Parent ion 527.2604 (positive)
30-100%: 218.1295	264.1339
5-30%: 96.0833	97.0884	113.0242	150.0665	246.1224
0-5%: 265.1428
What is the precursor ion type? [2M+H]+. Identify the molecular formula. C13H17N3O3. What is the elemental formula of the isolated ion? C26H35N6O6+. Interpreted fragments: 264.1339 C13H18N3O3+, 246.1224 C13H16N3O2+, 218.1295 C12H16N3O+. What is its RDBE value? 7. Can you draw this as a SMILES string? Cc1ccc(C(=O)N2CCCC(C)(C(=O)O)C2)nn1. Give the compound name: 3-methyl-1-(6-methylpyridazine-3-carbonyl)piperidine-3-carboxylic acid. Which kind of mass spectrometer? Bruker timsTOF Pro 2. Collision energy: 20/40/60 eV combined. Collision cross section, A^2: 232.1.
